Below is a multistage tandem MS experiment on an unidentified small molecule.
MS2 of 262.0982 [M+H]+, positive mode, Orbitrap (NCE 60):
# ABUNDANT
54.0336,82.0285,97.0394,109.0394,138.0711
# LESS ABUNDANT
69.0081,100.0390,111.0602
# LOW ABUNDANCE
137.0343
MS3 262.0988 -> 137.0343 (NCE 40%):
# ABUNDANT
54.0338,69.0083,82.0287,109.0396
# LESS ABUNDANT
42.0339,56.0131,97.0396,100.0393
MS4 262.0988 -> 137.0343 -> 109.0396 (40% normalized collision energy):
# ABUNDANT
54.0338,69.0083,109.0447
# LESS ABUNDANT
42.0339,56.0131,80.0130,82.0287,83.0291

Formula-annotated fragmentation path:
C13H13FN3O2+ -(C7H8FN)-> C6H5N2O2+ -(CO)-> C5H5N2O+
Formula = C13H12FN3O2
Smiles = Cc1cc(NC(=O)Cn2cccnc2=O)ccc1F
